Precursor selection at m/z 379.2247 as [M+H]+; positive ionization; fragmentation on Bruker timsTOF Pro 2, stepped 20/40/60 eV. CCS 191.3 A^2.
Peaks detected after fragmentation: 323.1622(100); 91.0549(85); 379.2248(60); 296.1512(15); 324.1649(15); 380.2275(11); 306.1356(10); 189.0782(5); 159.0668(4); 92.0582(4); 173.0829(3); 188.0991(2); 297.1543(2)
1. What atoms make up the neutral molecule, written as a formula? C21H26N6O
2. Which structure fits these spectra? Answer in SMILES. c1ccccc1CN1CC(CNc2ncnc3c2cnn3C(C)(C)C)CC1=O
3. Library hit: 1-benzyl-4-[({1-tert-butyl-1H-pyrazolo[3,4-d]pyrimidin-4-yl}amino)methyl]pyrrolidin-2-one
